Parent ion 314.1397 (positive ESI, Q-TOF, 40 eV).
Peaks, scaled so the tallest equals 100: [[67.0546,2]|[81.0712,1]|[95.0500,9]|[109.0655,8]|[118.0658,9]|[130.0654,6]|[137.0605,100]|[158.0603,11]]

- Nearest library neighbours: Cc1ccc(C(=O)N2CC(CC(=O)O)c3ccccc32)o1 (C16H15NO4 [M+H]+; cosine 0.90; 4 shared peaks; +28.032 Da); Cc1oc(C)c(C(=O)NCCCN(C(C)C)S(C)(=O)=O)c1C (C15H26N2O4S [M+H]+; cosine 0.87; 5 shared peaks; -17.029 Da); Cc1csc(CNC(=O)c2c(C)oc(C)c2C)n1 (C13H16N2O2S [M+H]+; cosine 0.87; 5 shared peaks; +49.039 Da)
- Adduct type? [M+H]+
- Formula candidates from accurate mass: C11H16F5N5 (-0.5 ppm), C18H19NO4 (+3.2 ppm), C13H20ClN5O2 (+6.0 ppm); 36 CHNOPSFCl formulas within 10 ppm
- Which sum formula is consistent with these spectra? C18H19NO4
- Can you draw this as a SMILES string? Cc1oc(C)c(C(=O)N2CC(CC(=O)O)c3ccccc32)c1C
